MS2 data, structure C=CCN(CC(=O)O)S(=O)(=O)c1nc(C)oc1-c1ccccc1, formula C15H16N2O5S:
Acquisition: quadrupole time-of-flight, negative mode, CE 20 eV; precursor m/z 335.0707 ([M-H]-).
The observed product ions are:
above 30% of base peak at m/z 158.061; 222.023.
5-30% at m/z 277.065; 335.072.
below 5% at m/z 185.108.
Ion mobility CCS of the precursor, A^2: 172.8
